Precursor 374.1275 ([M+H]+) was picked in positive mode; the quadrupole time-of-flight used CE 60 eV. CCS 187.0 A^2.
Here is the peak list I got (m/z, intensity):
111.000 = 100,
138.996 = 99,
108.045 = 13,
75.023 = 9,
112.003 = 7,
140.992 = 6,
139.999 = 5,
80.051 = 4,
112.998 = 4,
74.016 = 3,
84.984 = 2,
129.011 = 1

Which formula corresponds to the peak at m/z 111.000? C6H4Cl+. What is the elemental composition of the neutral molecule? C19H20ClN3O3. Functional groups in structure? amide; phenol; benzene ring; pyridine; aryl chloride. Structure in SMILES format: Cc1cc(O)nc(C(=O)N2CCCN(C(=O)c3ccc(Cl)cc3)CC2)c1.
